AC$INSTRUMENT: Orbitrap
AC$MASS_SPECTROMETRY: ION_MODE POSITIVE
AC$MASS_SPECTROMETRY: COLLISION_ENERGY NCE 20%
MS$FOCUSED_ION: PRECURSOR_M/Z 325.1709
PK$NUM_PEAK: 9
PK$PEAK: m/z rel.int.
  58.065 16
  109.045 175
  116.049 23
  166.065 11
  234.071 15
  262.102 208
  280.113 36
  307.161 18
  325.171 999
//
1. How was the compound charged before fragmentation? [M+H]+
2. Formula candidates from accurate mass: C13H29N2O3PS (-0.1 ppm), C20H21FN2O (-0.5 ppm), C14H29ClN2O2S (-0.6 ppm), C10H19F3N8O (+0.7 ppm); 16 CHNOPSFCl formulas within 5 ppm
3. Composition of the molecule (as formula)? C20H21FN2O
4. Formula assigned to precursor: C20H22FN2O+
5. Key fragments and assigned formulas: 280.113 C18H15FNO+, 262.102 C18H13FN+, 109.045 C7H6F+
6. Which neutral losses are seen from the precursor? C2H7N (dimethylamine or ethylamine) to 280.113
7. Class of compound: Benzene and substituted derivatives / Phenylbutylamines
8. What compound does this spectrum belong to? Escitalopram
9. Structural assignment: CN(C)CCCC1(c2ccc(F)cc2)OCc2cc(C#N)ccc21
